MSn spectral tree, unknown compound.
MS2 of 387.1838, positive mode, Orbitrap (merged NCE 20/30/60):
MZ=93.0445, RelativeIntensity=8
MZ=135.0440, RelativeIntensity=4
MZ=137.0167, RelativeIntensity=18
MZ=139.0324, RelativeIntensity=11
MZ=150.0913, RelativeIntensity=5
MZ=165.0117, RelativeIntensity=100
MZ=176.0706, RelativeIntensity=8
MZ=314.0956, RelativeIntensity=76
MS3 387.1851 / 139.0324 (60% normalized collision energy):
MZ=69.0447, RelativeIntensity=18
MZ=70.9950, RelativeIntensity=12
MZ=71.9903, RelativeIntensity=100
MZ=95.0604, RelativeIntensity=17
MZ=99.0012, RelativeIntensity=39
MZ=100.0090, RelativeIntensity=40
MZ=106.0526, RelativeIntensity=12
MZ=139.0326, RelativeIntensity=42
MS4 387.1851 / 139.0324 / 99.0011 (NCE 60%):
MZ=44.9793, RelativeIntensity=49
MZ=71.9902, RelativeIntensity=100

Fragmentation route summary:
C20H27N4O2S+, minus C14H20N2O2 gives C6H7N2S+, minus C3H4 gives C3H3N2S+
{"adduct": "[M+H]+", "formula": "C20H26N4O2S", "smiles": "c1ccc(OC)cc1C(CNC(=O)c1sc2nccn2c1C)N(CC)CC"}
